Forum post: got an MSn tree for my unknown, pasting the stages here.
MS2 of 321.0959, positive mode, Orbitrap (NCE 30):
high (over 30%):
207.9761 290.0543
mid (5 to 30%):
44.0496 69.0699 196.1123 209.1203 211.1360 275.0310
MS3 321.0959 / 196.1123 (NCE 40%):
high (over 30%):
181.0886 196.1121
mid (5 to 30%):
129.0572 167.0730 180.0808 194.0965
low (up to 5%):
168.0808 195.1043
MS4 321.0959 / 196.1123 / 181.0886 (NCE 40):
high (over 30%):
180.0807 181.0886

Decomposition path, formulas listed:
C16H22BrN2+, minus C2H8BrN gives C14H14N+, minus CH3 gives C13H11N+
adduct	[M+H]+
formula	C16H21BrN2
class	Organoheterocyclic compounds > Indoles and derivatives > Tryptamines and derivatives
smiles	c1c(Br)ccc2c(CCNC)c(C(C)(C)C=C)[nH]c12
name	desformylflustrabromine
reported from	Flustra foliacea
